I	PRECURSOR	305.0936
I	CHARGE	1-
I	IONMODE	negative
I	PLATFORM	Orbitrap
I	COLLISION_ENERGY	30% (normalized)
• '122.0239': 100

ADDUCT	[M-H]-
NEUTRAL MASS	306.1004
FORMULA	C18H14N2O3
SMILES	O=C(COC(=O)c1cccnc1)Nc1ccc2ccccc2c1
NAME	2-(naphthalen-2-ylamino)-2-oxoethyl pyridine-3-carboxylate
